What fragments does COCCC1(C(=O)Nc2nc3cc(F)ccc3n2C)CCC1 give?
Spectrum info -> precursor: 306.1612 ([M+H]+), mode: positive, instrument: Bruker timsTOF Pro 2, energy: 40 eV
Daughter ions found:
**30-100%** 79.0552 81.0709 [C6H9+] 246.1046 [C13H13FN3O+]
**5-30%** 77.0396 83.0862 [C6H11+] 113.0970 [C7H13O+] 192.0575 [C9H7FN3O+]
**0-5%** 178.0778 [C9H9FN3+] 218.1101 [C12H13FN3+]
